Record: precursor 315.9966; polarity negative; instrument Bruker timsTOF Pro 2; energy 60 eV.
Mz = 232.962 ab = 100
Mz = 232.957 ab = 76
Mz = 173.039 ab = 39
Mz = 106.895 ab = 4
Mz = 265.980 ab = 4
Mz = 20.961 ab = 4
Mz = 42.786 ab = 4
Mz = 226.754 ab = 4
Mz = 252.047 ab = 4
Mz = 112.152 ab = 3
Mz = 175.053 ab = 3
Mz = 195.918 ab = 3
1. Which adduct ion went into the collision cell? [M-H]-
2. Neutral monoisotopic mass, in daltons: 317.0037
3. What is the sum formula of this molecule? C11H9ClFN3O3S
4. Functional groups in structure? methoxy, sulfonamide, benzene ring, pyrimidine, aryl fluoride, aryl chloride
5. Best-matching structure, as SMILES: n1cc(OC)cnc1NS(=O)(=O)c1ccc(F)cc1Cl
